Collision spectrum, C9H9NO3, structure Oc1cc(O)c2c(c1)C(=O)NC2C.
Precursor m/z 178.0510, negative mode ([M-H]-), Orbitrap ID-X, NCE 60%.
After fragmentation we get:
- HIGH, 30-100%: 162.0197 [C8H4NO3-]
- MID, 5-30%: 41.9982 [CNO-], 108.0217 [C6H4O2-], 118.0297 [C7H4NO-], 134.0249 [C7H4NO2-], 136.0167 [C7H4O3-], 160.0042, 163.0277 [C8H5NO3-]
